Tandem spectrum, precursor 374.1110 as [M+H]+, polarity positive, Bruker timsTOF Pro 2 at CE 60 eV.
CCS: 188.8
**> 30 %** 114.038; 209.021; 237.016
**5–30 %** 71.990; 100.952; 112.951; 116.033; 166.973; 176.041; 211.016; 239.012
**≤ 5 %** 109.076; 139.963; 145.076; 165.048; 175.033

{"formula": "C17H19N5OS2", "smiles": "O=C(c1cc2sc(N3CCCC3)nc2s1)N1CCC(n2cccn2)C1"}
